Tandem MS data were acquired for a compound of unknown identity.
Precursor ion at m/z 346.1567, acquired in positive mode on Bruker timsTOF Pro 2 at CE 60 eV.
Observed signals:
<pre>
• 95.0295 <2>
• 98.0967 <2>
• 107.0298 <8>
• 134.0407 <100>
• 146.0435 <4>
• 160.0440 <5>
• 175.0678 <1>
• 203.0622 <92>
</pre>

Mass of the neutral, [M+H]+ basis: 346.1567 - 1.0073 = 345.1494 Da
Accurate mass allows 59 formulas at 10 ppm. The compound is C18H20FN3O3 (+1.6 ppm, 10 rings plus double bonds).
The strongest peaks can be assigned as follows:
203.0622 C11H8FN2O+, loss of C7H13NO2
160.0440 C9H5FN2+, loss of C9H16NO3
In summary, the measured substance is Cn1nc(C(=O)NC2(C(=O)O)CCCCC2)cc1-c1ccc(F)cc1, of composition C18H20FN3O3.
